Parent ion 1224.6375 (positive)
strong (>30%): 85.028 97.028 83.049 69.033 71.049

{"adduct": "[M+NH4]+", "neutral_mass": "1206.6033", "formula": "C58H94O26", "fragments": "97.028 C5H5O2+; 85.028 C4H5O2+; 83.049 C5H7O+; 71.049 C4H7O+; 69.033 C4H5O+", "class": "Prenol lipids / Triterpenoids", "name": "Jujuboside A", "smiles": "C1CC2C3(C)CCC(OC4OCC(O)C(OC5OC(COC6OC(CO)C(O)C(O)C6O)C(O)C(O)C5OC5OCC(O)C(O)C5O)C4OC4OC(C)C(O)C(O)C4O)C(C)(C)C3CCC2(C)C23COC4(C2)OC(C=C(C)C)CC(C)(O)C4C13", "main_genus": "Ziziphus", "instrument": "Orbitrap ID-X", "collision_energy": "60% (normalized)"}
